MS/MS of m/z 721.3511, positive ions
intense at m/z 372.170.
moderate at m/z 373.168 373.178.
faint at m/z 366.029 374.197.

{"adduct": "[2M+Na]+", "formula": "C18H24FN3O3", "instrument": "Bruker timsTOF Pro 2", "collision_energy": "60 eV", "ccs": "268.2"}
